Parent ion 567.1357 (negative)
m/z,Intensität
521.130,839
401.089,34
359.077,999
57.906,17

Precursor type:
[M+HCOO]-
Formula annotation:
C24H26O13
What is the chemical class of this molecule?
Isoflavonoids
NP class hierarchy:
Shikimates and Phenylpropanoids; Isoflavonoids; Isoflavones
Identify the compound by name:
Iridin
Write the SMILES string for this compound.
COc1cc(-c2coc3cc(OC4OC(CO)C(O)C(O)C4O)c(OC)c(O)c3c2=O)cc(O)c1OC
What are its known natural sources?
Iris domestica, Iris tectorum, Iris pseudopumila, Iris pseudacorus, among others
MS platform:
Orbitrap ID-X
CE:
NCE 20
